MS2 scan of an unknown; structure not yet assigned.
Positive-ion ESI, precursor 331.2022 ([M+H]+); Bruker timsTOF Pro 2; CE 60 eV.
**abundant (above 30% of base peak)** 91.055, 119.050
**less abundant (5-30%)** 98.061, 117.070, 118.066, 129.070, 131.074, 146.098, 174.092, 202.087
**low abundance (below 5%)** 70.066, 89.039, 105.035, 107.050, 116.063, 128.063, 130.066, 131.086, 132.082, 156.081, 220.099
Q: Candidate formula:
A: C19H26N2O3
Q: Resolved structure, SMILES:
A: CC1(O)CCCN(C(=O)c2cccc(CN3CCCC3=O)c2)CC1
Q: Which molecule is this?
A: 1-{[3-(4-hydroxy-4-methylazepane-1-carbonyl)phenyl]methyl}pyrrolidin-2-one
